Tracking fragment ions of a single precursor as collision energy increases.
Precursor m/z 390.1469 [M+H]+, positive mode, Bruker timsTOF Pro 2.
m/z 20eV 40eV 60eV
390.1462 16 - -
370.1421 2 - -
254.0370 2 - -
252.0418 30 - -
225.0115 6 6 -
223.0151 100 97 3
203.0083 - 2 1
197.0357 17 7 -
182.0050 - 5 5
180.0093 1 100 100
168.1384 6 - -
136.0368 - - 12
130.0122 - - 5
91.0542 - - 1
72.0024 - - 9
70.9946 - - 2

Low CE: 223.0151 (C7H6F3N2OS+) most intense. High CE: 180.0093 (C6H5F3NS+) most intense.
{"fragments": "252.0418 C8H9F3N3OS+, 223.0151 C7H6F3N2OS+, 197.0357 C6H8F3N2S+, 180.0093 C6H5F3NS+", "formula": "C17H22F3N3O2S", "name": "1-cyclopropyl-N-[2,2,2-trifluoro-1-(4-methyl-1,3-thiazol-2-yl)ethyl]-7-oxa-2-azaspiro[3.5]nonane-2-carboxamide", "smiles": "Cc1csc(C(NC(=O)N2CC3(CCOCC3)C2C2CC2)C(F)(F)F)n1"}
